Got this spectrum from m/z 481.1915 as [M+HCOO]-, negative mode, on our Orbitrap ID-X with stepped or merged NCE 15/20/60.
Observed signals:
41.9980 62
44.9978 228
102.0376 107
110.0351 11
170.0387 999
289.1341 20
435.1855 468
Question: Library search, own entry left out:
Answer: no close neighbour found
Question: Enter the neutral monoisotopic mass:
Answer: 436.1933
Question: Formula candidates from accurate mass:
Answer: C24H28N4O2S (0.0 ppm), C24H25F5N2 (-1.1 ppm), C12H31F2N8O3PS (-2.9 ppm), C29H25FN2O (-4.1 ppm); 85 CHNOPSFCl formulas within 5 ppm
Question: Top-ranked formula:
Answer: C24H28N4O2S
Question: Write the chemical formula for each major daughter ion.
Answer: 435.1855 C24H27N4O2S-, 170.0387 C6H8N3OS-, 102.0376 C4H8NS-, 41.9980 CNO-
Question: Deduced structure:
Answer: n1nc(N2CCSCC2)oc1C(Cc1ccccc1)NC(=O)c1ccc(C(C)C)cc1
